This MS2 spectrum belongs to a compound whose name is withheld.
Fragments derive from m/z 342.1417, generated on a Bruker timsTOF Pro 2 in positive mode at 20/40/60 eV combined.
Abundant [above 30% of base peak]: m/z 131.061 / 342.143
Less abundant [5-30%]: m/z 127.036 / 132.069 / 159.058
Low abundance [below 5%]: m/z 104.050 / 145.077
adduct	[M+H]+
formula	C19H17F2N3O
smiles	O=C(Cc1c[nH]c2ncccc12)N(Cc1ccc(F)cc1F)C1CC1
